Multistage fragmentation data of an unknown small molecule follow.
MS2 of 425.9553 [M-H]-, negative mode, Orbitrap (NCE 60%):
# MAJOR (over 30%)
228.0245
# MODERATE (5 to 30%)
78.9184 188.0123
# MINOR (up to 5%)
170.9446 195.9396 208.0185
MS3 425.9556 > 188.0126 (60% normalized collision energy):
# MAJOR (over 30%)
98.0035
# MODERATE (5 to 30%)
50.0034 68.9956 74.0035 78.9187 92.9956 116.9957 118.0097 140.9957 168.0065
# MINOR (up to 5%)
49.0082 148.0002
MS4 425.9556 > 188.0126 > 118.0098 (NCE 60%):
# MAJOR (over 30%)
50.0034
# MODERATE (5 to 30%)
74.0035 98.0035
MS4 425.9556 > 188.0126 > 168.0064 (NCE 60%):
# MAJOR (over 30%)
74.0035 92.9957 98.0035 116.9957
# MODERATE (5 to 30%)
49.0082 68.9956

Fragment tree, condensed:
C15H7BrF6NO2- -(C7H5BrF2O2)-> C8H2F4N- -(FH)-> C8HF3N-
Provide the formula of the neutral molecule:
C15H8BrF6NO2
Structure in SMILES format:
O=C(Nc1cc(C(F)(F)F)ccc1C(F)(F)F)c1cc(Br)ccc1O
